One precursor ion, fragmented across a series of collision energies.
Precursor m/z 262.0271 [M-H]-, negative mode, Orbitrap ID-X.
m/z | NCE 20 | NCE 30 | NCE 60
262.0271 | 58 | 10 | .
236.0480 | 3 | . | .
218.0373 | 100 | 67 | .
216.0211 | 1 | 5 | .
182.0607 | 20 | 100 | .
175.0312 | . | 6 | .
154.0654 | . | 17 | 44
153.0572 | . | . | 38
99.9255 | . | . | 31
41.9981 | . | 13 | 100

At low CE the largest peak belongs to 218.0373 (C12H9ClNO-); by high CE, 41.9981 (CNO-) is largest.
Question: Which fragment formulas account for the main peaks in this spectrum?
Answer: 218.0373 C12H9ClNO-; 182.0607 C12H8NO-; 41.9981 CNO-
Question: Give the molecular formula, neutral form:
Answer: C13H10ClNO3
Question: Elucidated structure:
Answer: O=C(O)c1ccc(=O)n(Cc2ccccc2Cl)c1
